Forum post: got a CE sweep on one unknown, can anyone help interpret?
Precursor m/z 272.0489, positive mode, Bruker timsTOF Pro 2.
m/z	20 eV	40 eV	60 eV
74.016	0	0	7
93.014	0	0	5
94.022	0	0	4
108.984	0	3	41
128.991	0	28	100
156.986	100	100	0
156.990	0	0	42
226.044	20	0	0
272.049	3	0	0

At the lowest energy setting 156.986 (C7H3ClFO+) is the base peak; at the highest, 128.991 (C6H3ClF+) is.
1. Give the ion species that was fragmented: [M+H]+
2. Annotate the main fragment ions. 226.044 C11H10ClFNO+, 156.986 C7H3ClFO+, 128.991 C6H3ClF+, 108.984 C6H2Cl+
3. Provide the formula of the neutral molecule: C12H11ClFNO3
4. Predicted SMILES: O=C(O)C1CCCN1C(=O)c1ccc(F)cc1Cl
